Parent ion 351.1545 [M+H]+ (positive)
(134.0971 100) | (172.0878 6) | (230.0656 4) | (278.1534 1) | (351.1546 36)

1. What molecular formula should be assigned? C16H17F3N6
2. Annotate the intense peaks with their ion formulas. 230.0656 C8H7F3N5+, 134.0971 C9H12N+
3. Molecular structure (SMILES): CN(C)c1cccc(CN(C)c2nc(C(F)(F)F)nc3[nH]cnc23)c1
4. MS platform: Bruker timsTOF Pro 2
5. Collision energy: 20 eV
6. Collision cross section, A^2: 175.8
